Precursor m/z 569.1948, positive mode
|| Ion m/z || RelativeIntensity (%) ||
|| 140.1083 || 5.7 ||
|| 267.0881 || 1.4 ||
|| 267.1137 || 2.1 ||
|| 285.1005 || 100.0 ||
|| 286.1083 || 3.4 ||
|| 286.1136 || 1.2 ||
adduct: [2M+H]+
formula: C13H17ClN2O3
precursor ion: C26H35Cl2N4O6+
fragments: 285.1005 C13H18ClN2O3+, 140.1083 C8H14NO+
smiles: O=C(O)CCC1CCCN(C(=O)c2cc(Cl)c[nH]2)C1
name: 3-[1-(4-chloro-1H-pyrrole-2-carbonyl)piperidin-3-yl]propanoic acid
instrument: Bruker timsTOF Pro 2
collision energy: 20 eV
ccs: 222.1
